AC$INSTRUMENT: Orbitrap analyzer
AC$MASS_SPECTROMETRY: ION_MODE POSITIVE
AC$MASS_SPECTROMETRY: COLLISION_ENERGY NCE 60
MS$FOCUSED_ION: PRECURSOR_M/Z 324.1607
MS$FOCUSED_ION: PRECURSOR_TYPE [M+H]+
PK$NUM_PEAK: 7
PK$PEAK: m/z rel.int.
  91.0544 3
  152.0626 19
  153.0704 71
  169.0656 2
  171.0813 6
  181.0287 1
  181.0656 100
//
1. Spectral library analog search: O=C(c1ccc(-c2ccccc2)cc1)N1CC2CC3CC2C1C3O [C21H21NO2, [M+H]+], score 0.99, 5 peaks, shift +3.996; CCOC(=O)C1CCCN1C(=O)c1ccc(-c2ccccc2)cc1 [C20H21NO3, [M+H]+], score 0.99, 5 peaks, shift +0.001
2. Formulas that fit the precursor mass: C10H19F6N5 (-3.2 ppm), C18H18FN5 (-3.7 ppm), C20H21NO3 (+4.0 ppm), C12H22F5NO3 (+4.5 ppm), C18H23F2NS (+4.6 ppm); 16 CHNOPSFCl formulas within 5 ppm
3. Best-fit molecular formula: C20H21NO3
4. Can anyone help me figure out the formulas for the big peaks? 181.0656 C13H9O+, 171.0813 C12H11O+, 153.0704 C12H9+, 152.0626 C12H8+
5. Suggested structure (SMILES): COC(=O)C1CCCN(C(=O)c2ccc(-c3ccccc3)cc2)C1
